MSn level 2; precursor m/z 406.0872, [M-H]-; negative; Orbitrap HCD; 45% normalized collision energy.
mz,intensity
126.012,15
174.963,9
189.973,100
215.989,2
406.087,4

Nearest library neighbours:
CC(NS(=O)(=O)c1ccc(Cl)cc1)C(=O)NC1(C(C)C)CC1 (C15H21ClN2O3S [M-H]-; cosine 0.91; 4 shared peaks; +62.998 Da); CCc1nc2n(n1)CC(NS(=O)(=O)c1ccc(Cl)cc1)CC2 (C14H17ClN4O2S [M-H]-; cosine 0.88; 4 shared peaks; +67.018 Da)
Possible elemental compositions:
C21H15ClFN5O (-1.1 ppm), C13H13N9O7 (+1.7 ppm), C20H22ClNO4S (-3.3 ppm), C12H22N7O3PS2 (-4.5 ppm); 97 CHNOPSFCl formulas within 5 ppm
What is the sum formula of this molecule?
C20H22ClNO4S
Annotated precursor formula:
C20H21ClNO4S-
Which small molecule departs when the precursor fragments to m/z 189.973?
C14H16O2
Proper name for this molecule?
terutroban
Elucidated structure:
Cc1ccc2c(c1CCC(=O)O)CCC(NS(=O)(=O)c1ccc(Cl)cc1)C2
